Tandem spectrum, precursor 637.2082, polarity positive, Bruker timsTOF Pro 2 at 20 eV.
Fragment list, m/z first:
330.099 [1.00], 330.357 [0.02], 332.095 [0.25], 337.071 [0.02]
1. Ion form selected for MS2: [2M+Na]+
2. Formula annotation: C15H18ClN3O2
